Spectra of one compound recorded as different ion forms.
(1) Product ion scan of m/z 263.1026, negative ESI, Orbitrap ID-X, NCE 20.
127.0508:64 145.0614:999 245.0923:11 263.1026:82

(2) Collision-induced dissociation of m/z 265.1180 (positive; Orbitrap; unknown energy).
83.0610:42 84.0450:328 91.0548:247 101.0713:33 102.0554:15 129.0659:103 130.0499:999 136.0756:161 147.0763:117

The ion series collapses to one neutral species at 264.1099 from 263.1026 as [M-H]-, 264.1107 from 265.1180 as [M+H]+.
formula: C13H16N2O4
fragments: from the [M-H]- precursor, 145.0614 C5H9N2O3-, 127.0508 C5H7N2O2-
smiles: NC(=O)CCC(NC(=O)Cc1ccccc1)C(=O)O
name: Phenylacetylglutamine
